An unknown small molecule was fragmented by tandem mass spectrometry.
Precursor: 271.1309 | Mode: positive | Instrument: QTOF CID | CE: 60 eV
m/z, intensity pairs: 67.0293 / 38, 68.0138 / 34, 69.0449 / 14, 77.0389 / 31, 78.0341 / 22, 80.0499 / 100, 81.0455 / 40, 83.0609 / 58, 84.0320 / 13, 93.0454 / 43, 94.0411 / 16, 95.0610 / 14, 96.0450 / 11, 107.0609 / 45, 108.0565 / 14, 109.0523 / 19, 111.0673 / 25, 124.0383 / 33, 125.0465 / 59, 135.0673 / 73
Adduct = [M+H]+
Formula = C13H14N6O
Smiles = CCNc1n[nH]c(N)c1-c1nc(-c2ccccc2)no1
